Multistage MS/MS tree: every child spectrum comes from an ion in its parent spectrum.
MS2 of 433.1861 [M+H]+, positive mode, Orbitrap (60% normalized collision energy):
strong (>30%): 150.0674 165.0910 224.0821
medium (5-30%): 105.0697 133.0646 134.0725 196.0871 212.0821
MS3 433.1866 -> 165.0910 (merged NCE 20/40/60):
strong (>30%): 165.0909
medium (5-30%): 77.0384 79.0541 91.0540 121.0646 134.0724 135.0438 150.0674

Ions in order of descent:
C24H25N4O4+ -(C14H12N4O2)-> C10H13O2+
{"formula": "C24H24N4O4", "smiles": "COc1ccc(C(C)NC(=O)Cn2c(=O)n(-c3ccccc3)c3ncccc32)cc1OC", "name": "N-[1-(3,4-DIMETHOXYPHENYL)ETHYL]-2-{2-OXO-3-PHENYL-1H,2H,3H-IMIDAZO[4,5-B]PYRIDIN-1-YL}ACETAMIDE"}
